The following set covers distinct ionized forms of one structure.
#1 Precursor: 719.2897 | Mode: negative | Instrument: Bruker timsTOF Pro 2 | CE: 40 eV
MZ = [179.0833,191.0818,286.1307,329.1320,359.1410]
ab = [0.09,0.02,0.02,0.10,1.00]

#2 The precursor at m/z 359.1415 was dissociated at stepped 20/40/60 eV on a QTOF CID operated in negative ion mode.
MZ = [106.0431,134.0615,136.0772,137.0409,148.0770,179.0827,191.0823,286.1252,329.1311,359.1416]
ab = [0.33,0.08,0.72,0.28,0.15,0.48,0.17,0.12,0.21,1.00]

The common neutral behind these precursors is 360.1485 from 719.2897 as [2M-H]-, 360.1488 from 359.1415 as [M-H]-.
Q: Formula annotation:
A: C19H21FN2O4
Q: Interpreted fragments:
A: from the [M-H]- precursor, 329.1311 C18H18FN2O3-, 191.0823 C10H11N2O2-, 179.0827 C9H11N2O2-, 137.0409 C8H6FO-, 136.0772 C8H10NO-
Q: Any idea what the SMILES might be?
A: CN(Cc1cccc(O)c1)C(=O)NCCc1cc(F)cc2c1OCOC2
